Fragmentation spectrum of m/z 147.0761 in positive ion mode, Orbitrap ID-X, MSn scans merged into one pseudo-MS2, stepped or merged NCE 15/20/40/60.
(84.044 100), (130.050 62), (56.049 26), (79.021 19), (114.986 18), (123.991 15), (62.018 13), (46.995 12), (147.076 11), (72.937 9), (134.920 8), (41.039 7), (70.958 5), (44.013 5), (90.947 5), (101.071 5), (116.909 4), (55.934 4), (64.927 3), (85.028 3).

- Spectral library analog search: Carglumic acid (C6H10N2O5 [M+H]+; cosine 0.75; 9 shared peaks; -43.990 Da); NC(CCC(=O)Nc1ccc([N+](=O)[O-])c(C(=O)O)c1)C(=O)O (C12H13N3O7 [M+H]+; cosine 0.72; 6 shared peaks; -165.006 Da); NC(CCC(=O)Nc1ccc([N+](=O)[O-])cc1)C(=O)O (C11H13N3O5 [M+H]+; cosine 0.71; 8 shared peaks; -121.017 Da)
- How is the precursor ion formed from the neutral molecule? [M+H]+
- Top-ranked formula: C5H10N2O3
- Assign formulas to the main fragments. 130.050 C5H8NO3+, 84.044 C4H6NO+, 56.049 C3H6N+, 44.013 CH2NO+, 41.039 C3H5+
- Chemical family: Carboxylic acids and derivatives / Amino acids, peptides, and analogues
- Structure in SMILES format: NC(=O)CCC(N)C(=O)O
- Molecule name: glutamine
- List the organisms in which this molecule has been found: Caenorhabditis elegans, Homo sapiens, among others
